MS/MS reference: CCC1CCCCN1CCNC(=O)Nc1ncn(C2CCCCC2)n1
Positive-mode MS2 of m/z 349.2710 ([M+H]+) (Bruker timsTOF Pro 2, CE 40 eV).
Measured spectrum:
high (30-100%):
111.0309 140.1441 154.0732 236.1515
mid (5-30%):
85.0520 157.1706 167.1297 183.1501 193.1094
low (0-5%):
99.0564 114.1286 349.2721
